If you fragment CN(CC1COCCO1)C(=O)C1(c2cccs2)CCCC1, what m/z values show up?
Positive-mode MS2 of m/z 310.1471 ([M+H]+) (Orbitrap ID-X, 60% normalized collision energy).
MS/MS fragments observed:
m/z,Rel. Int.
67.0539,45
85.0103,3
97.0103,100
151.0574,96
